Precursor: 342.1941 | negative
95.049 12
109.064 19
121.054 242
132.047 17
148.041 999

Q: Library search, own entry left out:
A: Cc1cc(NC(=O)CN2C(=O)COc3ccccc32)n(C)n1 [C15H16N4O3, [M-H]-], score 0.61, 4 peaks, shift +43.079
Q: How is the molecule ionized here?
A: [M-H]-
Q: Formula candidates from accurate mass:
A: C18H25N5O2 (+1.6 ppm), C14H30FNO7 (+2.2 ppm), C10H29N7O4S (+3.5 ppm); 29 CHNOPSFCl formulas within 10 ppm
Q: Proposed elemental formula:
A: C18H25N5O2
Q: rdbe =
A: 9
Q: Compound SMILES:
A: CCc1nc(CN2CCCC2C(=O)Nc2cc(C)ccc2OC)n[nH]1
Q: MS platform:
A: Bruker timsTOF Pro 2
Q: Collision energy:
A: 60 eV
Q: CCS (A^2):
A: 188.1
